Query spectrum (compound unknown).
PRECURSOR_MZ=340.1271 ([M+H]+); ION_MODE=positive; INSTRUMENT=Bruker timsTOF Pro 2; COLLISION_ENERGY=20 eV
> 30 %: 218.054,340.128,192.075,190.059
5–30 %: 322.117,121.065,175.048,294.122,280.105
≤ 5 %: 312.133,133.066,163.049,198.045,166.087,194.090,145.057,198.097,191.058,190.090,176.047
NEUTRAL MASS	339.1195
PRECURSOR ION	C16H17F3N3O2+
FRAGMENTS	218.054 C8H7F3N3O+; 192.075 C7H9F3N3+; 190.059 C7H7F3N3+
FORMULA	C16H16F3N3O2
RDBE	9
GROUPS	amide, alcohol, benzene ring, pyrazole, trifluoromethyl
SMILES	O=C(C(O)Cc1ccccc1)N1CCc2[nH]nc(C(F)(F)F)c2C1
NAME	(2S)-2-hydroxy-3-phenyl-1-[3-(trifluoromethyl)-1H,4H,5H,6H,7H-pyrazolo[4,3-c]pyridin-5-yl]propan-1-one
